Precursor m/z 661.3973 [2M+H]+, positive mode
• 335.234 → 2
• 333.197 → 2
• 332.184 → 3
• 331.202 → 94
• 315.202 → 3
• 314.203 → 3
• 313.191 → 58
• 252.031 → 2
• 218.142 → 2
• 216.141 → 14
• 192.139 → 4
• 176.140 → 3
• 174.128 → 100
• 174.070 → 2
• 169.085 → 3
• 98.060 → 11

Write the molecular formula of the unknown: C19H26N2O3. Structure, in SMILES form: O=C1CCCC(CC(=O)N2CCC(c3ccccc3CO)CC2)N1. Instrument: Bruker timsTOF Pro 2. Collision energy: 20/40/60 eV combined. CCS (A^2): 261.6.
